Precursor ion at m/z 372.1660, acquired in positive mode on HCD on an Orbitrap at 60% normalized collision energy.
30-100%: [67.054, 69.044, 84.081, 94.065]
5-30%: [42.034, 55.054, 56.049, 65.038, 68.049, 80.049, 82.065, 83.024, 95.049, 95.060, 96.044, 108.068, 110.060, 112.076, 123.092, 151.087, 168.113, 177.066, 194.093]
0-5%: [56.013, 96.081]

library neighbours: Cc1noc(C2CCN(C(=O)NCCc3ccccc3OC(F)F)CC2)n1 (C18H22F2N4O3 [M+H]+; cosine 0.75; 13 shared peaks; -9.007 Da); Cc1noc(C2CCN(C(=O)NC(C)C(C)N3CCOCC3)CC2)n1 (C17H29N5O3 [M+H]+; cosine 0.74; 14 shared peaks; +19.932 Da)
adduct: [M+H]+
neutral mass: 371.1594
formula: C18H21N5O4
diagnostic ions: 84.081 = tetrahydropyridinium (piperidine type)
smiles: Cc1noc(C2CCN(C(=O)Nc3ccc4c(c3)NC(=O)C(C)O4)CC2)n1
